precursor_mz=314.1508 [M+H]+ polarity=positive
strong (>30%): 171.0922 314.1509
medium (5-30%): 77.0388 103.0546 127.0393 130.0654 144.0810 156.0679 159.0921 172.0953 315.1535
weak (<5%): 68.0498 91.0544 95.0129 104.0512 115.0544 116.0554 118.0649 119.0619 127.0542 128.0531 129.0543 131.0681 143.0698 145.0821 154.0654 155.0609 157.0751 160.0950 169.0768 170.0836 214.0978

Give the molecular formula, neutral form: C17H19N3O3. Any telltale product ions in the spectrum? 77.0388 = phenyl. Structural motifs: ester; amide; methoxy; benzene ring; pyrazole. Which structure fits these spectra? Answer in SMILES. Cc1nn(-c2ccccc2)cc1CNC(=O)C1(C(=O)OC)CC1. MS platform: Bruker timsTOF Pro 2. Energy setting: stepped 20/40/60 eV. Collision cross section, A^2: 180.5.
